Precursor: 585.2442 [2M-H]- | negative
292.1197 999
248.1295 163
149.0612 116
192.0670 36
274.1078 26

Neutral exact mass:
293.1263
What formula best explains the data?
C15H19NO5
What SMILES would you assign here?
CC(CNC(=O)c1ccc2c(c1)OCCCO2)CC(=O)O
Identity:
4-[(3,4-dihydro-2H-1,5-benzodioxepin-7-yl)formamido]-3-methylbutanoic acid
MS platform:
Bruker timsTOF Pro 2
CE:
20/40/60 eV combined
Collision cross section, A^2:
227.1
